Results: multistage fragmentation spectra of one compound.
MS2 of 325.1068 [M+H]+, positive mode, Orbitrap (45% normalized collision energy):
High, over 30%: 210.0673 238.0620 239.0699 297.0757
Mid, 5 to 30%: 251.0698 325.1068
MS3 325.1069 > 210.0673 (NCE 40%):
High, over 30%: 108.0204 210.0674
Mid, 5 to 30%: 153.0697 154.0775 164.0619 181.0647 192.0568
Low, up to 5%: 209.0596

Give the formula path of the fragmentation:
C19H17O5+ -(C5H7O3)-> C14H10O2+
Formula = C19H16O5
Class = Phenylpropanoids and polyketides > Flavonoids > Flavones
Smiles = c1c(-c2ccccc2)oc2cc(OCC(=O)OCC)ccc2c1=O
Name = Efloxate
